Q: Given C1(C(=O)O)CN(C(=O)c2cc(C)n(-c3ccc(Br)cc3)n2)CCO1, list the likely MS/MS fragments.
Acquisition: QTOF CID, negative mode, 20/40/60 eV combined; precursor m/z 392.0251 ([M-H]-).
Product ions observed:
peak 392.0247 / 0.85, peak 304.0105 / 0.20, peak 234.9890 / 0.13, peak 193.9605 / 1.00, peak 158.0835 / 0.03, peak 78.9184 / 0.42
